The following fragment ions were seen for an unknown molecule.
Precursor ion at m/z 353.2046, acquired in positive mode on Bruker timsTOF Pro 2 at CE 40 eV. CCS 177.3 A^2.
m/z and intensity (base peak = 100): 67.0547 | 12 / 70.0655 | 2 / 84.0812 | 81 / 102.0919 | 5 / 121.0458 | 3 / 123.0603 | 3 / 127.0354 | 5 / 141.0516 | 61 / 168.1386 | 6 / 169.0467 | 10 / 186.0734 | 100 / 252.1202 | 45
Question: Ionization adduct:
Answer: [M+H]+
Question: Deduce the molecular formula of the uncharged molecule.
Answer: C19H26F2N2O2
Question: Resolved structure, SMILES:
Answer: COC1CCN(C2CCCC2NC(=O)CCc2cc(F)ccc2F)C1
